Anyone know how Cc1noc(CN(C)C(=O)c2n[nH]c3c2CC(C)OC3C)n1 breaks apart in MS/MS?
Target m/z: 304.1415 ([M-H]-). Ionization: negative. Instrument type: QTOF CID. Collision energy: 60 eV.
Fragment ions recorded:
intense (above 30% of base peak): m/z 107.061
moderate (5-30%): m/z 95.061, 105.045, 106.052, 110.035, 132.057, 146.034, 176.083
